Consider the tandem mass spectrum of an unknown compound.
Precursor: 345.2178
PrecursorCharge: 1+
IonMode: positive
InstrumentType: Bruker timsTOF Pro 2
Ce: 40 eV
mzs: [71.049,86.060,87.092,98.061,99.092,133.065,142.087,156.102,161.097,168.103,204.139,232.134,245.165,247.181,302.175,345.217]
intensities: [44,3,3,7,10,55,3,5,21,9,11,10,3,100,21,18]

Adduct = [M+H]+
Formula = C20H28N2O3
Name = 1-[3-(2,3-dihydro-1-benzofuran-5-yl)propyl]-4-(oxolane-2-carbonyl)piperazine
Smiles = O=C(C1CCCO1)N1CCN(CCCc2ccc3c(c2)CCO3)CC1
